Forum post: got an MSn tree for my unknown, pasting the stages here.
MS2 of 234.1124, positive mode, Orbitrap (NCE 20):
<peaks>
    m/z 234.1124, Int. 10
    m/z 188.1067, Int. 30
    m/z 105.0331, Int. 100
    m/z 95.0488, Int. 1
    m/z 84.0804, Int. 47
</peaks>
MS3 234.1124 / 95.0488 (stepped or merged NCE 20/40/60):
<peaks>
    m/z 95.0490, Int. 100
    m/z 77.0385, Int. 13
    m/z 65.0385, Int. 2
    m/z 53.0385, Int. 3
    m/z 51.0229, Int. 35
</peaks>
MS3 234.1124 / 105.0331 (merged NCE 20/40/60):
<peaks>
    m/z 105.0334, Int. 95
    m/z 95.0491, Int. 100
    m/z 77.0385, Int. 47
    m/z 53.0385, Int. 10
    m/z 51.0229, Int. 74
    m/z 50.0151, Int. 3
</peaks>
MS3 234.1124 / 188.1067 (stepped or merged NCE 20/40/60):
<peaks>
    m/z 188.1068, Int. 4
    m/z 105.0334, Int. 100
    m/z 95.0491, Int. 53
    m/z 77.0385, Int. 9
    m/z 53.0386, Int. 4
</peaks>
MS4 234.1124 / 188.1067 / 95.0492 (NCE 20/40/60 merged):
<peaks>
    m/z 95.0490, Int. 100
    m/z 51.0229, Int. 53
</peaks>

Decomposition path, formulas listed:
C13H16NO3+, minus C7H9NO2 gives C6H7O+
C13H16NO3+, minus C6H11NO2 gives C7H5O+
C13H16NO3+, minus CH2O2 gives C12H14NO+, minus C6H7N gives C6H7O+
- Give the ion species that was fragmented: [M+H]+
- Which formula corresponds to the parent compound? C13H15NO3
- Tentative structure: CC1(C(=O)O)CCCN1C(=O)c1ccccc1
- Which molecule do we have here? 1-benzoyl-2-methylpyrrolidine-2-carboxylic acid
